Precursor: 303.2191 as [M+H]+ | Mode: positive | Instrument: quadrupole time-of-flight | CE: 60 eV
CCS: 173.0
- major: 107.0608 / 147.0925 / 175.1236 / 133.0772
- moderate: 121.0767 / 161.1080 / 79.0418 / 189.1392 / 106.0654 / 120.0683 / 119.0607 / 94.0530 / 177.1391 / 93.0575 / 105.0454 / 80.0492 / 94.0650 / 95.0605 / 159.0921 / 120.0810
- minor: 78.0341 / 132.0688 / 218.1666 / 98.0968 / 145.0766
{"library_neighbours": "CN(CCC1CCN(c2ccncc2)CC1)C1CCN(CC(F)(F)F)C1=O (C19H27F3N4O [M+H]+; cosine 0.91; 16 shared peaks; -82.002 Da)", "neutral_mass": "302.2107", "formula": "C17H26N4O", "precursor_ion": "C17H27N4O+", "smiles": "CN(CCC1CCN(c2ccncc2)CC1)C1CCNC1=O"}
